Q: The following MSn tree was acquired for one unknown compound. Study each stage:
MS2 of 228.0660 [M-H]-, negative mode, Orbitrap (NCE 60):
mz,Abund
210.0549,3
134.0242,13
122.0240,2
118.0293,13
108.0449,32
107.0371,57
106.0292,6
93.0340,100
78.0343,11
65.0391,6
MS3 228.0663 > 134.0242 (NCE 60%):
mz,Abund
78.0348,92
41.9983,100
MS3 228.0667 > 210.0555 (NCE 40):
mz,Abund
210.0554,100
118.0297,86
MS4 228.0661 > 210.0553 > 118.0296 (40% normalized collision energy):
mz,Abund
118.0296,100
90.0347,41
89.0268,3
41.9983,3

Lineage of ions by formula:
C13H10NO3- -(C6H6O)-> C7H4NO2-
C13H10NO3- -(H2O)-> C13H8NO2- -(C6H4O)-> C7H4NO-
Give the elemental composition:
C13H11NO3
SMILES:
O=C(Nc1ccc(O)cc1)c1ccccc1O
State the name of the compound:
osalmid
